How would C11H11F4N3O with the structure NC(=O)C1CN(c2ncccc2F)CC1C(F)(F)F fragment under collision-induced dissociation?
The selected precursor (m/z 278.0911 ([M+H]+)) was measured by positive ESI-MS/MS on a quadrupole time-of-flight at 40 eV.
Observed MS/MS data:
243.055 100
261.066 77
193.058 50
213.064 39
241.059 36
233.070 29
96.025 25
221.053 24
125.051 21
223.049 19
173.052 18
174.059 11
216.043 6
242.057 6
89.020 4
163.067 4
Collision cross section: 148.1
